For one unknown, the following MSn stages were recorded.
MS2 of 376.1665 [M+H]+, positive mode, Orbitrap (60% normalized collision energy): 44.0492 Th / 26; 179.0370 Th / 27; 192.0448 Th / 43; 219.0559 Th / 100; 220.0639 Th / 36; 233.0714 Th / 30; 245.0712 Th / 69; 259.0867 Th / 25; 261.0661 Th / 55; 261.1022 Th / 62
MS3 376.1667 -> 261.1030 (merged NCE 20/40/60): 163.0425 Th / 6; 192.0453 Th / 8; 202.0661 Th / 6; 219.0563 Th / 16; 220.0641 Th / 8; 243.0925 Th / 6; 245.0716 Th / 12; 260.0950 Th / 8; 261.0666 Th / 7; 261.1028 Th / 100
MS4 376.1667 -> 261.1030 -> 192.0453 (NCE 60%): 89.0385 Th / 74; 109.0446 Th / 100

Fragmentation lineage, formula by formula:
C19H23FN3O4+ -(C5H9NO2)-> C14H14FN2O2+ -(C4H7N)-> C10H7FNO2+
Formula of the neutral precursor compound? C19H22FN3O4
Best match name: Gatifloxacin
Annotated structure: COc1c(N2CCNC(C)C2)c(F)cc2c(=O)c(C(=O)O)cn(C3CC3)c12
